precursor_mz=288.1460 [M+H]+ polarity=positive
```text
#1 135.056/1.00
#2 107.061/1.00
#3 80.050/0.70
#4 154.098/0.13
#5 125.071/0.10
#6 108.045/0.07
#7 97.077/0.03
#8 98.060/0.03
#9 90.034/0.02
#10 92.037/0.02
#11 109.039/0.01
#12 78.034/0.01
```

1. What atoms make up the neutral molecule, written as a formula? C14H17N5O2
2. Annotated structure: Cc1noc(C2CCN(C(=O)c3c[nH]nc3C3CC3)C2)n1
3. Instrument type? Bruker timsTOF Pro 2
4. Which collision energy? 40 eV
5. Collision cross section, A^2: 167.3
